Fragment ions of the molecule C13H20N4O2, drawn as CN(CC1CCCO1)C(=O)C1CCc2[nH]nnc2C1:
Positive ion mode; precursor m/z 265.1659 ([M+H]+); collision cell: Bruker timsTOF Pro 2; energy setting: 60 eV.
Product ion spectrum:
65.038 28 C5H5+
67.054 53 C5H7+
68.050 9 C4H6N+
70.065 19 C4H8N+
77.039 100
83.049 16 C5H7O+
85.064 9 C5H9O+
86.060 9 C4H8NO+
93.058 48 C6H7N+
94.065 47 C6H8N+
98.096 8 C6H12N+
122.071 80 C6H8N3+
